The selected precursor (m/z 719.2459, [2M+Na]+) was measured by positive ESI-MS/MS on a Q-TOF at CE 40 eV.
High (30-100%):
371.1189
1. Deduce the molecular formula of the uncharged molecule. C18H18F2N2O3
2. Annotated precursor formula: C36H36F4N4NaO6+
